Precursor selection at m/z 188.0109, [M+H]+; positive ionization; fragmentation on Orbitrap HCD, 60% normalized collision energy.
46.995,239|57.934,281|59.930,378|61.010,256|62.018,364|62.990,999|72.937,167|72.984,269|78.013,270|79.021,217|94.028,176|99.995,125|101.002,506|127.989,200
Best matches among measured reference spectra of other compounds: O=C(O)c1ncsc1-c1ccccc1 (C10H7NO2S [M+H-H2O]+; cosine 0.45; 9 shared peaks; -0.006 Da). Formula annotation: C7H6ClNO3. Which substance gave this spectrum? 3-Chloro-2-methoxyisonicotinic acid. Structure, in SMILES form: COc1nccc(C(=O)O)c1Cl.
